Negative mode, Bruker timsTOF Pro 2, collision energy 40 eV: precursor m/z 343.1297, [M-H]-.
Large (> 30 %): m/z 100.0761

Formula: C18H20N2O5
Precursor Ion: C18H19N2O5-
Smiles: CC(=O)N(Cc1ccc(NC(=O)c2cc(C(=O)O)co2)cc1)C(C)C
